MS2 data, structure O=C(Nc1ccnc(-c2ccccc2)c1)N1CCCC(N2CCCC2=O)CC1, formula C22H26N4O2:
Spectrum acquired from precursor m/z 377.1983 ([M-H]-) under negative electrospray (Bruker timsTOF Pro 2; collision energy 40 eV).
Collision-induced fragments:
84.046 = 563 [C4H6NO-]
169.077 = 924 [C11H9N2-]
195.056 = 930 [C12H7N2O-]
292.146 = 142 [C18H18N3O-]
377.200 = 1000 [C22H25N4O2-]
CCS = 200.3
